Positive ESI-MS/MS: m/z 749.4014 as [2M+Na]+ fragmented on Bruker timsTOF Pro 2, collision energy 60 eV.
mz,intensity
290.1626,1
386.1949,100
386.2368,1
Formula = C21H25N5O
Fragments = 386.1949 C21H25N5NaO+
Groups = amide, pyrazole, pyrimidine
Smiles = C12CC3CC(C1)CC(C3)C2C(=O)Nc1cc(C2CC2)nn1-c1ncccn1
Name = N-[3-cyclopropyl-1-(pyrimidin-2-yl)-1H-pyrazol-5-yl]adamantane-2-carboxamide
